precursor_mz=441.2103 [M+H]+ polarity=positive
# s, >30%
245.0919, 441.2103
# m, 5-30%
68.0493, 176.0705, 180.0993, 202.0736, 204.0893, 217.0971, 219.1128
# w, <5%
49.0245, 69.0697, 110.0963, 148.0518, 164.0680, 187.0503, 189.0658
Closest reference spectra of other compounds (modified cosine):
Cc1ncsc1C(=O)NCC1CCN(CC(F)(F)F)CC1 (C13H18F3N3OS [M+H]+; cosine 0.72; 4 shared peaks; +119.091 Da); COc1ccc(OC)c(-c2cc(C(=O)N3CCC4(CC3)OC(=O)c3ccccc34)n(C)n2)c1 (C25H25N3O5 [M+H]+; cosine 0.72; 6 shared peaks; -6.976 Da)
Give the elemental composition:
C21H27F3N4O3
Fragment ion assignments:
245.0919 C13H13N2O3+; 219.1128 C12H15N2O2+; 217.0971 C12H13N2O2+; 204.0893 C11H12N2O2+; 202.0736 C11H10N2O2+; 180.0993 C8H13F3N+; 68.0493 C4H6N+
Total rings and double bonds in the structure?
9
Inferred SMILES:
COc1ccc(OC)c(-c2cc(C(=O)NCC3CCN(CC(F)(F)F)CC3)n(C)n2)c1
Which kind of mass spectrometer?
Orbitrap ID-X
Collision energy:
NCE 20/45/60 merged
